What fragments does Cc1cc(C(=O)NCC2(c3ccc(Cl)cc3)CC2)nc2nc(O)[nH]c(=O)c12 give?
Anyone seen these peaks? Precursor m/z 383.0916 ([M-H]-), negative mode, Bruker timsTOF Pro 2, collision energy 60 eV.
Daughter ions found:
strong (>30%): 160.0154 [C7H2N3O2-]
medium (5-30%): 89.0146 105.0458 116.0380 133.0409 145.0650 148.0271 174.0316 [C8H4N3O2-] 175.0394 176.0469 [C8H6N3O2-] 189.0538
weak (<5%): 104.0384 135.0200 146.0349 [C7H4N3O-] 160.0500 [C8H6N3O-] 188.0464 [C9H6N3O2-]
Collision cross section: 193.9
